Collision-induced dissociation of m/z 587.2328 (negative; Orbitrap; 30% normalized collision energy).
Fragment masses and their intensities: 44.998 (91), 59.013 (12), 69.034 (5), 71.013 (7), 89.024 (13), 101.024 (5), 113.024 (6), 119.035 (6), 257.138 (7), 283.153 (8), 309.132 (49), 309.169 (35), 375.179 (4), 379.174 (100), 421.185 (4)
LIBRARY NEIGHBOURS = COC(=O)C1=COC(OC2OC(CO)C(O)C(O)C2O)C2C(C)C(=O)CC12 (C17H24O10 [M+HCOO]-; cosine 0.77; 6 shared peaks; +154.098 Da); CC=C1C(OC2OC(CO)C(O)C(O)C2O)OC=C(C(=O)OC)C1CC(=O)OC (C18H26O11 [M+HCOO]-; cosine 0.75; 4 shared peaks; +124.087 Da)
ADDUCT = [M+HCOO]-
FORMULA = C26H38O12
FRAGMENTS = 379.174 C20H27O7-; 309.169 C17H25O5-; 309.132 C16H21O6-; 89.024 C3H5O3-; 44.998 CHO2-
CLASS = Organic oxygen compounds > Organooxygen compounds > Carbohydrates and carbohydrate conjugates
SMILES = O1C(=O)C2=COC(OC3OC(CO)C(O)C(O)C3O)C(=CC)C2CC(=O)OCC2C(C)C1CC2C(C)CO
NAME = Jasminin
REPORTED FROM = Jasminum mesnyi, Jasminum sambac, among others
